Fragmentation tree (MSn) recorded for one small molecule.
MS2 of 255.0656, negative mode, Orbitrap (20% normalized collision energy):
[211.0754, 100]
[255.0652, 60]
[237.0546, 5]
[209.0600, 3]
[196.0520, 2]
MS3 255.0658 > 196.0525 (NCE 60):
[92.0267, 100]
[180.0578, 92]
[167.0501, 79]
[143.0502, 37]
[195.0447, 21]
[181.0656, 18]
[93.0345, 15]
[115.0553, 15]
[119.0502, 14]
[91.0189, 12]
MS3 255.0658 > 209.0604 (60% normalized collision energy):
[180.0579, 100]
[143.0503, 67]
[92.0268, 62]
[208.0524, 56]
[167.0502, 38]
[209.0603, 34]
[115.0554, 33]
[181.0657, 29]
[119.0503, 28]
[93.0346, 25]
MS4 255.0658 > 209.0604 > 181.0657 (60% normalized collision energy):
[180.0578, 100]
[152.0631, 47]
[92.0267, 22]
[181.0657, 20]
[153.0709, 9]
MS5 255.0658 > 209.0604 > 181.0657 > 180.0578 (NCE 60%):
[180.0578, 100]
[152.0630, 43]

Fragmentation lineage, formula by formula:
C15H11O4- -(C2H3O2)-> C13H8O2-
C15H11O4- -(CH2O2)-> C14H9O2- -(CO)-> C13H9O- -(H)-> C13H8O-
Question: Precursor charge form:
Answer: [M-H]-
Question: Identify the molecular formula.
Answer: C15H12O4
Question: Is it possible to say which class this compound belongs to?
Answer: 2-benzopyrans
Question: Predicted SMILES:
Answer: O=C1OC(c2ccc(O)cc2)Cc2cccc(O)c21
Question: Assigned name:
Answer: Hydrangenol
